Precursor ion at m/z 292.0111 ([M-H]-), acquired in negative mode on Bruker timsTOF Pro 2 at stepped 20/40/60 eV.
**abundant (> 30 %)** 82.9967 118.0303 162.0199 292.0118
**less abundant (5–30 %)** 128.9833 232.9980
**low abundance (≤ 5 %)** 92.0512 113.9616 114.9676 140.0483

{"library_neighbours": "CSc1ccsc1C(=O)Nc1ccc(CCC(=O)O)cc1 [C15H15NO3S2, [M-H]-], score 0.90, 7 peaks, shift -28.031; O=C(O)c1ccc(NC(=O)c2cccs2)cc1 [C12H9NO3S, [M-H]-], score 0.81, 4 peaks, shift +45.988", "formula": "C13H11NO3S2", "precursor_ion": "C13H10NO3S2-", "fragments": "232.9980 C11H7NOS2-; 162.0199 C8H4NO3-; 128.9833 C5H5S2-; 118.0303 C7H4NO-; 113.9616 C4H2S2-; 92.0512 C6H6N-; 82.9967 C4H3S-", "groups": "carboxylic acid, amide, thioether, benzene ring, thiophene", "smiles": "CSc1ccsc1C(=O)Nc1ccc(C(=O)O)cc1"}
